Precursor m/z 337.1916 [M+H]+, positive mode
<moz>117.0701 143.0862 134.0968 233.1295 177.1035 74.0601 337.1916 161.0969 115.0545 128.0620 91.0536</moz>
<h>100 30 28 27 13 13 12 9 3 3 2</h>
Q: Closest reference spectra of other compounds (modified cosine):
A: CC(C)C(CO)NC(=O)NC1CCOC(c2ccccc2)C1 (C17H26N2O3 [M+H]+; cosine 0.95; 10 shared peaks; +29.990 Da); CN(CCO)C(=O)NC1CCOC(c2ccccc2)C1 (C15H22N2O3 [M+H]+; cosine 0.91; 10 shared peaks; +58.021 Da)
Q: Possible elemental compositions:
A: C14H24N8S (-0.4 ppm), C13H26ClFN6O (+0.8 ppm), C21H24N2O2 (+1.6 ppm), C16H25ClN6 (+4.2 ppm), C17H20N8 (+9.6 ppm); 31 CHNOPSFCl formulas within 10 ppm
Q: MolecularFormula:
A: C21H24N2O2
Q: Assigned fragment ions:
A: 233.1295 C13H17N2O2+; 177.1035 C10H13N2O+; 143.0862 C11H11+; 134.0968 C9H12N+; 117.0701 C9H9+
Q: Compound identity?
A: 3-(2-phenylcyclopropyl)-1-(2-phenyloxan-4-yl)urea
Q: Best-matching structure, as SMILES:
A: O=C(NC1CCOC(c2ccccc2)C1)NC1CC1c1ccccc1
Q: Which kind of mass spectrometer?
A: Bruker timsTOF Pro 2
Q: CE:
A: 20 eV
Q: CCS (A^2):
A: 185.7
